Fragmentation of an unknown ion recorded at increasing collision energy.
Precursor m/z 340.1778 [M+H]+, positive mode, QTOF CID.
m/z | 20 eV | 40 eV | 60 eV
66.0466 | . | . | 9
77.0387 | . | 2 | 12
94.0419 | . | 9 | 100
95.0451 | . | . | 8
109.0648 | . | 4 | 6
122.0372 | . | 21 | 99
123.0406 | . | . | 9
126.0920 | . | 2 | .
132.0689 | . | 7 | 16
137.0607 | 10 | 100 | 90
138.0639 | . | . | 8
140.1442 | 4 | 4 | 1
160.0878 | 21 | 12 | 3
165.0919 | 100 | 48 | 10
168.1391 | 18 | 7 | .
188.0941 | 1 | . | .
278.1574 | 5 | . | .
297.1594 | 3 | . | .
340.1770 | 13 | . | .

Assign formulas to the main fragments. 165.0919 C10H13O2+; 137.0607 C8H9O2+; 77.0387 C6H5+
Give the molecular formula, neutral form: C18H21N5O2
Identify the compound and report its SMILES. c1c(NCc2ccc(OC)c(OCC)c2)cccc1-n1nnnc1C
